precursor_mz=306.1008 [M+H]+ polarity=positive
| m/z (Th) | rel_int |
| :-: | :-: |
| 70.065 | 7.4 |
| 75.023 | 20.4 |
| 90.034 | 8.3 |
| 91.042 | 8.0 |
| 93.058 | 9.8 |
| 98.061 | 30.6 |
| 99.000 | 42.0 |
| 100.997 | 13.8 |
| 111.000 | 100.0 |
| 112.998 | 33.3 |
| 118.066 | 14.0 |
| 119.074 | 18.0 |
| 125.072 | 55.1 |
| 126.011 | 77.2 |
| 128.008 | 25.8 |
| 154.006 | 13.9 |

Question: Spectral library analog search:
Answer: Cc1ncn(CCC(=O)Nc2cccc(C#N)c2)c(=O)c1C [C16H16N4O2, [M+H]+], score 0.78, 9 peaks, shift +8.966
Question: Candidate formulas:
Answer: C15H16ClN3O2 (+1.4 ppm), C12H20Cl2F3N (+3.4 ppm), C9H17F2NO8 (+4.3 ppm), C11H14F3N5S (+4.3 ppm), C13H20FNO2S2 (+5.2 ppm); 50 CHNOPSFCl formulas within 10 ppm
Question: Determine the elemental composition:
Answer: C15H16ClN3O2
Question: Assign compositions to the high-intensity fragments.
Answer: 126.011 C6H5ClN+, 125.072 C6H9N2O+, 111.000 C6H4Cl+
Question: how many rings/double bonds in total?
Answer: 9
Question: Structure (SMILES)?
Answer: Cc1ncn(CCC(=O)Nc2cccc(Cl)c2)c(=O)c1C
Question: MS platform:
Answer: Bruker timsTOF Pro 2
Question: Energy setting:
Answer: 60 eV
Question: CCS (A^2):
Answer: 175.7
